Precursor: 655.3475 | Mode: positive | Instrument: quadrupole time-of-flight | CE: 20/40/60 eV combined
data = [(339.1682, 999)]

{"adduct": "[2M+Na]+", "formula": "C18H24N2O3", "fragments": "339.1682 C18H24N2NaO3+"}
